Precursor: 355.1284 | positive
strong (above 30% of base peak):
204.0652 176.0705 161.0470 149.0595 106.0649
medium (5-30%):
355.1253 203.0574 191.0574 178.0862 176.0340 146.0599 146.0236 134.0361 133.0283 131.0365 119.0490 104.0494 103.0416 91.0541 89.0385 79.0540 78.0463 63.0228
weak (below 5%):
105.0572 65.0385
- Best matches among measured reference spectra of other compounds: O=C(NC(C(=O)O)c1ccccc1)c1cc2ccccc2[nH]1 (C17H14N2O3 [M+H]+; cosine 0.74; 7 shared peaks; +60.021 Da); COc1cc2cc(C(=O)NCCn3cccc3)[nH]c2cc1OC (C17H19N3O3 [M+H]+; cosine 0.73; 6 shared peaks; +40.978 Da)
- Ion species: [M+H]+
- Formulas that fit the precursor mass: C17H20F2N2O2S (-0.7 ppm), C19H18N2O5 (-1.3 ppm), C20H22N2S2 (-3.7 ppm); 45 CHNOPSFCl formulas within 5 ppm
- Anyone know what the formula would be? C19H18N2O5
- Substructure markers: 91.0541 = benzyl/tropylium
- Identify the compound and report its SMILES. COc1ccc(OC)c2[nH]c(C(=O)NC(C(=O)O)c3ccccc3)cc12
- Instrument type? Orbitrap ID-X, MSn scans merged into one pseudo-MS2
- CE: stepped or merged NCE 15/20/40/60
